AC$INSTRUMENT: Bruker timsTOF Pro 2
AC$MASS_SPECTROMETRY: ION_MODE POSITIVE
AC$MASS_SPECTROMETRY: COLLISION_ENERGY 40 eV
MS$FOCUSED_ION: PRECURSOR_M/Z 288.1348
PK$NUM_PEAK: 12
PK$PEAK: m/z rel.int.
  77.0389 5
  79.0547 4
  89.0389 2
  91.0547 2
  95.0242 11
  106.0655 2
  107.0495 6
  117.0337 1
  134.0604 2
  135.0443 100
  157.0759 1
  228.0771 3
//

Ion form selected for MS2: [M+H]+. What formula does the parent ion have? C15H18N3O3+. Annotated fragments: 135.0443 C8H7O2+, 107.0495 C7H7O+, 95.0242 C4H3N2O+, 79.0547 C6H7+, 77.0389 C6H5+. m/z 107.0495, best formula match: C7H7O+. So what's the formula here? C15H17N3O3. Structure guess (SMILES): CCCn1nccc1C(=O)NCc1cccc(C(=O)O)c1.
